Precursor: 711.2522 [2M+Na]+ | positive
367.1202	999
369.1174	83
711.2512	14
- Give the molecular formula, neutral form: C17H20N4O2S
- Assign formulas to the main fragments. 367.1202 C17H20N4NaO2S+
- MS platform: Bruker timsTOF Pro 2
- CE: 20 eV
- CCS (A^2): 277.8
